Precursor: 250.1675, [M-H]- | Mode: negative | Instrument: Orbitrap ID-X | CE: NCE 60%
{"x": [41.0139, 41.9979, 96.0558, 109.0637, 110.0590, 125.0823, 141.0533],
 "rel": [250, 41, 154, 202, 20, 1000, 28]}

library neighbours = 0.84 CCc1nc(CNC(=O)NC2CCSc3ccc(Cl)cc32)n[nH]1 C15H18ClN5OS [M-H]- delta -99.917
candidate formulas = C12H21N5O (+0.7 ppm), C9H22FN5O2 (-3.9 ppm)
formula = C12H21N5O
fragments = 41.9979 CNO-, 41.0139 CHN2-
smiles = CCc1n[nH]c(CNC(=O)NC2(C)CCCC2)n1
